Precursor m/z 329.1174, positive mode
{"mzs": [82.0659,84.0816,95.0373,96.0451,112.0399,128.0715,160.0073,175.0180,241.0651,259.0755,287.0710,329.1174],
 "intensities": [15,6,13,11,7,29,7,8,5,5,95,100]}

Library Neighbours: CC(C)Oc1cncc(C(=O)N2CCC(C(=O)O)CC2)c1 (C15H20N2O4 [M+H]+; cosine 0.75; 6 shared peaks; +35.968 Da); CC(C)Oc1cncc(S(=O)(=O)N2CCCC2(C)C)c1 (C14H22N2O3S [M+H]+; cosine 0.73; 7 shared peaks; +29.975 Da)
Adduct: [M+H]+
Formula: C14H20N2O5S
Fragments: 287.0710 C11H15N2O5S+, 160.0073 C5H6NO3S+, 128.0715 C6H10NO2+, 112.0399 C5H6NO2+, 96.0451 C5H6NO+, 95.0373 C5H5NO+, 84.0816 C5H10N+, 82.0659 C5H8N+
Smiles: CC(C)Oc1cncc(S(=O)(=O)N2CCCC2(C)C(=O)O)c1
Instrument: Bruker timsTOF Pro 2
Collision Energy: 20/40/60 eV combined
Ccs: 173.9
